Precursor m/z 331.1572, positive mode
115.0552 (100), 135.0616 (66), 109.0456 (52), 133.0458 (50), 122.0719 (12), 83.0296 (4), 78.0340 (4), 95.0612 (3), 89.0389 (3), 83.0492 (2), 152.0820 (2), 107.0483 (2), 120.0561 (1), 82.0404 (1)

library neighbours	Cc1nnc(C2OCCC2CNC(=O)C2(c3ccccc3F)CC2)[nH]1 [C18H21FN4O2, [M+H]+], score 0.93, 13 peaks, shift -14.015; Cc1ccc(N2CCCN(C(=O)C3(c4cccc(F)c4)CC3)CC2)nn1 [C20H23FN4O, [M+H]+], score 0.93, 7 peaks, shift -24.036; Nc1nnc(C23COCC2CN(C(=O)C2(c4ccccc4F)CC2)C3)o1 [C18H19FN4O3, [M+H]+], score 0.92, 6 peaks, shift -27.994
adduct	[M+H]+
neutral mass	330.1492
formula	C17H19FN4O2
precursor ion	C17H20FN4O2+
groups	amide; benzene ring; aryl fluoride
smiles	c1ccc(F)c(C2(C(=O)NCC3CCOC3c3ncn[nH]3)CC2)c1
instrument	Bruker timsTOF Pro 2
collision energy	60 eV
ccs	176.8
